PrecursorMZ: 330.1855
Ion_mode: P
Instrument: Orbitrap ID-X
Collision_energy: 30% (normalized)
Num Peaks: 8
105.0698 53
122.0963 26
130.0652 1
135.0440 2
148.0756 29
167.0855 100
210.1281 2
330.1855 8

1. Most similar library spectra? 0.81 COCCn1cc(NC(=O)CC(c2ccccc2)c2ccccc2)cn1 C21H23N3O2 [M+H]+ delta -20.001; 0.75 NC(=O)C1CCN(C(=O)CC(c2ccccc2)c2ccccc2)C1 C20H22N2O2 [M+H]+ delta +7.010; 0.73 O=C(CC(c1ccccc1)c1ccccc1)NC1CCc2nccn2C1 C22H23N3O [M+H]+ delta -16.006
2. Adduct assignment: [M+H]+
3. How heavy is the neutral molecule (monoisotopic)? 329.1780
4. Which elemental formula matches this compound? C23H23NO
5. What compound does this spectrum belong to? 3,3-diphenyl-N-(2-phenylethyl)propanamide
6. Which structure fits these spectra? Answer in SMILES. O=C(CC(c1ccccc1)c1ccccc1)NCCc1ccccc1
